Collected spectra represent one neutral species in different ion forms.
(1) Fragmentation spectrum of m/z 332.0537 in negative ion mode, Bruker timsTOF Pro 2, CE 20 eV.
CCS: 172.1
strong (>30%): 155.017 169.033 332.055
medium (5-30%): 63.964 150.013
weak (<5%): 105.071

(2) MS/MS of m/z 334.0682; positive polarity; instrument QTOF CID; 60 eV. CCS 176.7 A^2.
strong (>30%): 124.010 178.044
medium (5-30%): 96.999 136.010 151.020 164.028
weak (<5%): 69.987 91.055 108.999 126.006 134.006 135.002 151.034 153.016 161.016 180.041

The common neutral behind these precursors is 333.0610 from 332.0537 as [M-H]-, 333.0609 from 334.0682 as [M+H]+.
formula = C15H15N3O2S2
fragments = from the [M+H]+ precursor, 178.044 C8H8N3S+; 164.028 C7H6N3S+; 151.020 C8H7OS+; 136.010 C6H4N2S+; 91.055 C7H7+
smiles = O=S(=O)(CCNc1ncnc2sccc12)Cc1ccccc1
